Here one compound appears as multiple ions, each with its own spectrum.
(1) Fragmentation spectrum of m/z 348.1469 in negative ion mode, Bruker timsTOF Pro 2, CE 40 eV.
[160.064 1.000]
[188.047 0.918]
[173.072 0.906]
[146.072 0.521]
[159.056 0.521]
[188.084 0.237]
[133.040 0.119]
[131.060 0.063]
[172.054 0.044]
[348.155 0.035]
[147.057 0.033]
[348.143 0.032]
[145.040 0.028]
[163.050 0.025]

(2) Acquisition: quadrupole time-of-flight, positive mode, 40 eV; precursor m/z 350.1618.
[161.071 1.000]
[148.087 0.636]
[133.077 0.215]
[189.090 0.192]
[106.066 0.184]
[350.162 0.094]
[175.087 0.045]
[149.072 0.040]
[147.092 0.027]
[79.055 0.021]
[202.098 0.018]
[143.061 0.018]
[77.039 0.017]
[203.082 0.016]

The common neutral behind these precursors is 349.1542 from 348.1469 as [M-H]-; 349.1545 from 350.1618 as [M+H]+.
Formula: C19H19N5O2
Fragments: from the [M+H]+ precursor, 175.087 C10H11N2O+, 161.071 C9H9N2O+, 148.087 C8H10N3+, 133.077 C8H9N2+, 106.066 C7H8N+
Smiles: c1(=O)[nH]c(C)c(CCc2nc(-c3ccc(C)c(C)n3)no2)c(C)c1C#N
